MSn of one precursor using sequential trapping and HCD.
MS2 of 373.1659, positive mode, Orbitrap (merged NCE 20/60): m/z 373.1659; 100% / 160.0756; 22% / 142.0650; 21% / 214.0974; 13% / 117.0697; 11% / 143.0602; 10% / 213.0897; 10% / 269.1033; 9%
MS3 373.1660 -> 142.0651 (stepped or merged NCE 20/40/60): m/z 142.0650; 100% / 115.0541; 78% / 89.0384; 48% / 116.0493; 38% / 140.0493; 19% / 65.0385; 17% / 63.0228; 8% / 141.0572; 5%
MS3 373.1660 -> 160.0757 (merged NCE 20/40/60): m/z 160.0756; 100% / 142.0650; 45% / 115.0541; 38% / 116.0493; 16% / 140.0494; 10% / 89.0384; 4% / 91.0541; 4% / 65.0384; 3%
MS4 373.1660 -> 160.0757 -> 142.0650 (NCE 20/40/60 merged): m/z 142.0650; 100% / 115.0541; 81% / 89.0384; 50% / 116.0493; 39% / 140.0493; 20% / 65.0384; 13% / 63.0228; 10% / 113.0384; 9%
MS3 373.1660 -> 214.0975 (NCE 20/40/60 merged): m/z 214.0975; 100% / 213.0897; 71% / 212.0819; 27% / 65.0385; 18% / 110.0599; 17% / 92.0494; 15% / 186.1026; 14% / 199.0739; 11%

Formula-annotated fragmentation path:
C22H21N4O2+ -(C12H13N3O2)-> C10H8N+
C22H21N4O2+ -(C12H11N3O)-> C10H10NO+ -(H2O)-> C10H8N+
C22H21N4O2+ -(C10H9NO)-> C12H12N3O+
{"adduct": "[M+H]+", "formula": "C22H20N4O2", "smiles": "Cc1ccc2nc3c(cc(C(=O)N4CCc5ccccc5C4)n3C)c(=O)n2c1"}
